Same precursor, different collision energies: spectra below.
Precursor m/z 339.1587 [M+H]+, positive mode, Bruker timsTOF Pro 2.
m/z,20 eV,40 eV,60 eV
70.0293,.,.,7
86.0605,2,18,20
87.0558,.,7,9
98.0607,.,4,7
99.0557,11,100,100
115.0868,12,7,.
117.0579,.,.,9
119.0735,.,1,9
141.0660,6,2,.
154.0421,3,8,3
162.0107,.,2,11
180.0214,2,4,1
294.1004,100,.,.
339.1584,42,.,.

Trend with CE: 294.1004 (C14H17ClN3O2+) dominant early, 99.0557 (C4H7N2O+) dominant late.
Question: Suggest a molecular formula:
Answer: C16H23ClN4O2
Question: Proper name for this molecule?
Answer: N-[2-(4-chlorophenyl)-2-(dimethylamino)ethyl]-5-oxo-1,4-diazepane-1-carboxamide
Question: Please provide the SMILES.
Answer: CN(C)C(CNC(=O)N1CCNC(=O)CC1)c1ccc(Cl)cc1
